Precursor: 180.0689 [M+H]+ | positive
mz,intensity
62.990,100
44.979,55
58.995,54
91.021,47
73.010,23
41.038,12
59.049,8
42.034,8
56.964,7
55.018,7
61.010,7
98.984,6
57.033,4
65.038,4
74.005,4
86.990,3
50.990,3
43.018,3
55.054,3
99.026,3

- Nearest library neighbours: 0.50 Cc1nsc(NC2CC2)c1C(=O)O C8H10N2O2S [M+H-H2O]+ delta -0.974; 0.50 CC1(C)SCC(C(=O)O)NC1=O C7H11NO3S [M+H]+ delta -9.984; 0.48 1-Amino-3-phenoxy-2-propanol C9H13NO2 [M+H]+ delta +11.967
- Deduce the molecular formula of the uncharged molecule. C6H13NO3S
- Major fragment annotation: 91.021 C3H7OS+, 58.995 C2H3S+, 44.979 CHS+
- Class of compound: Amino acids, peptides, and analogues
- Write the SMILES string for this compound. NC(CSCCCO)C(=O)O
- Identify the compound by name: Fudosteine
- Instrument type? Orbitrap ID-X
- Which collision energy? NCE 60
